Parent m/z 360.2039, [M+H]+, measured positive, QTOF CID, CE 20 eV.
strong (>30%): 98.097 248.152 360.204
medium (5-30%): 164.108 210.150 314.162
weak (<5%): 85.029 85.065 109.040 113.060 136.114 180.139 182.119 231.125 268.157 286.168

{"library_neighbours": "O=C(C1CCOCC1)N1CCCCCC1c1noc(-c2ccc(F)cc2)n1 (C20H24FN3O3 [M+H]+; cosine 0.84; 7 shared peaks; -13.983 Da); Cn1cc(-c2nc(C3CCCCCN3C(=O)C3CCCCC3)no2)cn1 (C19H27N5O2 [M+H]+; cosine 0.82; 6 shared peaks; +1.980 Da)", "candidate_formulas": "C18H25N5O3 (+2.5 ppm), C12H27F2N5O5 (-3.9 ppm), C14H29F3N3O2P (+4.7 ppm), C16H24F3N5O (+9.3 ppm); 39 CHNOPSFCl formulas within 10 ppm", "formula": "C18H25N5O3", "smiles": "CCOC1CC1C(=O)N1CCCCCC1c1noc(-c2cnn(C)c2)n1"}
